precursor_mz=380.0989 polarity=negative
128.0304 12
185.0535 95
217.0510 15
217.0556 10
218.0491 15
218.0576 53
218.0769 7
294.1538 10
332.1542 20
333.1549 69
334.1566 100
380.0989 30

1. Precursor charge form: [M-H]-
2. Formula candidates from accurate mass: C11H18ClF2N9S (-0.2 ppm), C18H18ClF2N3O2 (+1.6 ppm), C15H16FN5O6 (-6.0 ppm), C13H23N3O6S2 (+8.8 ppm), C10H19ClF3N5O5 (+9.2 ppm); 133 CHNOPSFCl formulas within 10 ppm
3. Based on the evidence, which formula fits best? C18H18ClF2N3O2
4. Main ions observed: 185.0535 C8H7F2N2O-, 128.0304 C6H4F2N-
5. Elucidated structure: CN(CC(=O)NCC(=O)Nc1ccc(F)c(F)c1)Cc1ccccc1Cl
6. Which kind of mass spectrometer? Bruker timsTOF Pro 2
7. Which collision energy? 20/40/60 eV combined
8. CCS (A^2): 195.7
